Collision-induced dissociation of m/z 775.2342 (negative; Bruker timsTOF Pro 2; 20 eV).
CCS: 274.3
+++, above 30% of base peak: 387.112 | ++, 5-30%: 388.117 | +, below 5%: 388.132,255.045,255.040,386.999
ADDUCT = [2M-H]-
FORMULA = C18H20N4O4S
PRECURSOR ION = C36H39N8O8S2-
